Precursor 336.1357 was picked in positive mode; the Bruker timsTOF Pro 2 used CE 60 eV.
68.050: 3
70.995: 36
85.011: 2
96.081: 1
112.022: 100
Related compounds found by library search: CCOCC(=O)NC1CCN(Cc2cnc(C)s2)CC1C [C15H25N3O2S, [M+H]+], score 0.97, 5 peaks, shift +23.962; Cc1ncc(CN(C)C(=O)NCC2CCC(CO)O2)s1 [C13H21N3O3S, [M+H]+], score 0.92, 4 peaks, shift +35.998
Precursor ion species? [M+H]+
What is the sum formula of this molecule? C14H20F3N3OS
functional_groups: amide; tertiary amine; piperidine; thiazole; trifluoromethyl
Which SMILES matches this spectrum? Cc1ncc(CN2CCC(NC(=O)CC(F)(F)F)C(C)C2)s1
Compound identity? 3,3,3-trifluoro-N-{3-methyl-1-[(2-methyl-1,3-thiazol-5-yl)methyl]piperidin-4-yl}propanamide
